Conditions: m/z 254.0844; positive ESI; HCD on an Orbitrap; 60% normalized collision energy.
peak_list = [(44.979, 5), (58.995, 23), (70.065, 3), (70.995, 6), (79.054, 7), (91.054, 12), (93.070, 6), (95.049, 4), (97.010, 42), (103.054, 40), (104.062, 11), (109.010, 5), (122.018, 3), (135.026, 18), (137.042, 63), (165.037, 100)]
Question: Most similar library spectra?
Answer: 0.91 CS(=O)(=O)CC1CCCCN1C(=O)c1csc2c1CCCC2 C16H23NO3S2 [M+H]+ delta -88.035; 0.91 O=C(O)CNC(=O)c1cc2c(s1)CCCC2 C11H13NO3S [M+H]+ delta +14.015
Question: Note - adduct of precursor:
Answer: [M+H]+
Question: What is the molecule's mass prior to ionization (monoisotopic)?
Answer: 253.0773
Question: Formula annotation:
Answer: C12H15NO3S
Question: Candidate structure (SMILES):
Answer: CC(NC(=O)c1csc2c1CCCC2)C(=O)O
